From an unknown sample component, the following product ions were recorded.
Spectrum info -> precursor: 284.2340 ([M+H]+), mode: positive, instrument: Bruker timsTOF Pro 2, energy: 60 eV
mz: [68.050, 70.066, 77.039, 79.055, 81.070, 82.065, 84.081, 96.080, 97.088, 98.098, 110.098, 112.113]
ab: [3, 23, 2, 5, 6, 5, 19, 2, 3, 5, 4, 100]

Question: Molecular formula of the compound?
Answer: C15H29N3O2
Question: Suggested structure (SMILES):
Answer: CN1CCCCC1CN1CCN(C(=O)C(C)(C)O)CC1
Question: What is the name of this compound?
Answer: 2-hydroxy-2-methyl-1-{4-[(1-methylpiperidin-2-yl)methyl]piperazin-1-yl}propan-1-one
